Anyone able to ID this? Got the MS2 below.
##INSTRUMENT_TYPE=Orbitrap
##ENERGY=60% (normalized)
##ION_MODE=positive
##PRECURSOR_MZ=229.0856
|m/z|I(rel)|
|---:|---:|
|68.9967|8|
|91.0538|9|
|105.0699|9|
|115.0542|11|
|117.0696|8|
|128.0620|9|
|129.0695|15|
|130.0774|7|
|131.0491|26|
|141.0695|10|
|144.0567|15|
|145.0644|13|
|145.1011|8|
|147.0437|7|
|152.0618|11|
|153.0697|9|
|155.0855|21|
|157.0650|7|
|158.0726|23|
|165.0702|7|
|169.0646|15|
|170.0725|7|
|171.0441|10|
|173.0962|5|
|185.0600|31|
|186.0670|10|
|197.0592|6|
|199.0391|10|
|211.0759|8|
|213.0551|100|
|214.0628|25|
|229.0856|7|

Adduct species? [M+H]+. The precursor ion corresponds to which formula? C14H13O3+. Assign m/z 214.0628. C13H10O3+. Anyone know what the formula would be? C14H12O3. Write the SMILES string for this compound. CC1(C)C=Cc2cc3ccc(=O)oc3cc2O1. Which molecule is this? Xanthyletin. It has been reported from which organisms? Citrus maxima, Zanthoxylum ailanthoides, Pleiospermium alatum, Clausena excavata and others.
